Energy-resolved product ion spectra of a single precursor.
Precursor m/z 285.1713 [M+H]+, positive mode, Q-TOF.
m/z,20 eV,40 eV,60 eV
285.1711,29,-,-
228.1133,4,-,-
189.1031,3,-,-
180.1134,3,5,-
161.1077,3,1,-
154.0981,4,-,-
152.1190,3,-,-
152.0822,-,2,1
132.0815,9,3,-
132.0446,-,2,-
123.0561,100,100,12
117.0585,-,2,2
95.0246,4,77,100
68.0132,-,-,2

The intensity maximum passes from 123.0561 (C6H7N2O+) at low energy to 95.0246 (C4H3N2O+) at high energy.
1. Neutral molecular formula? C16H20N4O
2. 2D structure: CCn1cc(C(=O)N2CCN(C)Cc3ccccc32)cn1
